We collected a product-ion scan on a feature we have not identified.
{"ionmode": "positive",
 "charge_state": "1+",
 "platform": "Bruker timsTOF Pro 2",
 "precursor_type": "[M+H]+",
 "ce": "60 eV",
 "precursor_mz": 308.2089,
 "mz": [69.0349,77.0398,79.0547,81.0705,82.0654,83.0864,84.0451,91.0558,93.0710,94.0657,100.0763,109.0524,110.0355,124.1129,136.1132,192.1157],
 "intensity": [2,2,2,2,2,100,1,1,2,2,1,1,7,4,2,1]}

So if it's [M+H]+, the molecule itself is 308.2089 - 1.0073 = 307.2016 Da.
Neutral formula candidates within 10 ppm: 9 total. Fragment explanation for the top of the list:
C12H26FN5O3 -1.1 ppm, 99%
C15H25N5O2 +2.6 ppm, 100%
C13H30N3O3P -2.8 ppm, 87%
C10H26ClN9 +5.4 ppm, 90%
C10H23F2N9 -9.2 ppm, 88%
The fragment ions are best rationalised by C15H25N5O2 (delta +2.6 ppm, RDBE 6).
My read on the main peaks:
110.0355 C4H4N3O+, loss of C11H22N2O
83.0864 C6H11+, loss of C9H15N5O2
Identified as C1CCCC1Cn1nnc(C(=O)NC(C)CC(=O)NC)c1C (molecular formula C15H25N5O2).
